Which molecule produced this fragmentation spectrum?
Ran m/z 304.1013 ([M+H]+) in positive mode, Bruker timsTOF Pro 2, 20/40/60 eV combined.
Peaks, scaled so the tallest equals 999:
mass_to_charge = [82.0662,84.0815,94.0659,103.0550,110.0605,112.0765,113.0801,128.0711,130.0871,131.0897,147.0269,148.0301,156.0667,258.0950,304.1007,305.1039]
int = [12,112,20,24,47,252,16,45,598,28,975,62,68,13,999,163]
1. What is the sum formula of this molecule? C16H17NO3S
2. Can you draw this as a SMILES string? O=C(O)C1CCN(C(=O)Cc2csc3ccccc23)CC1
